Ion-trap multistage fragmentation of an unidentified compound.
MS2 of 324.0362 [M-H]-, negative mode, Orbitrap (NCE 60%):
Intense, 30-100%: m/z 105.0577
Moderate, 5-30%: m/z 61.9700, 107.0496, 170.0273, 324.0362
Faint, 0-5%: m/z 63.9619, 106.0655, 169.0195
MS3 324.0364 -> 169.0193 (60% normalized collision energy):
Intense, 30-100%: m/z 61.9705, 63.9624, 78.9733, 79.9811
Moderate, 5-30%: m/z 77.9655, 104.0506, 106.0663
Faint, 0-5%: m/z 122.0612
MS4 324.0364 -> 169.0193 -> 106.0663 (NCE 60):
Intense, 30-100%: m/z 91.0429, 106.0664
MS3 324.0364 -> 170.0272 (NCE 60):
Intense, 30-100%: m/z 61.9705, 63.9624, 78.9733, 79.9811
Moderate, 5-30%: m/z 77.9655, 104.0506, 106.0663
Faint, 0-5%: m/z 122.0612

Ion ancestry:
C14H14NO4S2- -(C7H7O2S)-> C7H7NO2S-
C14H14NO4S2- -(C7H6O2S)-> C7H8NO2S-
formula: C14H15NO4S2
smiles: Cc1ccc(S(=O)(=O)NS(=O)(=O)c2ccc(C)cc2)cc1
